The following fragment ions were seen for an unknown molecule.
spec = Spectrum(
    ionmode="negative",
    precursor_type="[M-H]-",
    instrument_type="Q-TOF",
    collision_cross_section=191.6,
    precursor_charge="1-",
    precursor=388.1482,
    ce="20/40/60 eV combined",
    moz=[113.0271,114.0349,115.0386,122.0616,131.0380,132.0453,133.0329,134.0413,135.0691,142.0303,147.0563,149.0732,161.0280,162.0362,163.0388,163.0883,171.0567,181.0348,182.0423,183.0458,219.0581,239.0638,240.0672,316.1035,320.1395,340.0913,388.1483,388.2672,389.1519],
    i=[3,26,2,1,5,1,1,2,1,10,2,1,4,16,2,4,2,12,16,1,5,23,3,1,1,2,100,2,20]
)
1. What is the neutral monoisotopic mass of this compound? 389.1551
2. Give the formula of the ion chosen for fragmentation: C20H20F2N3O3-
3. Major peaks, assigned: 239.0638 C11H9F2N2O2-, 162.0362 C9H5FNO-, 114.0349 C8H4N-
4. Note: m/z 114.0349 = C8H4N-
5. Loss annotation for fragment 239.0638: C9H11NO
6. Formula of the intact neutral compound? C20H21F2N3O3
7. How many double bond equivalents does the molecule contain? 11
8. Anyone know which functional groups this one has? amide, methoxy, benzene ring, pyridine, indole
9. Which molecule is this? 4-(difluoromethoxy)-N-[(4-methoxy-3,5-dimethylpyridin-2-yl)methyl]-N-methyl-1H-indole-2-carboxamide
10. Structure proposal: COc1c(C)cnc(CN(C)C(=O)c2cc3c(OC(F)F)cccc3[nH]2)c1C
